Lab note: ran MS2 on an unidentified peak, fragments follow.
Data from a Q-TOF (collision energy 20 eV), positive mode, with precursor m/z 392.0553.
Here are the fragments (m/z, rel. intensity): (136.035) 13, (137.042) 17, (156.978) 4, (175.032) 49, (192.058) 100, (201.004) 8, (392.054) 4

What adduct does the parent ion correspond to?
[M+H]+
Empirical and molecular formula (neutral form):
C14H15F2N3O4S2
2D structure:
CC1CC(NC(=O)c2cc(OC(F)F)n(C)n2)c2ccsc2S1(=O)=O
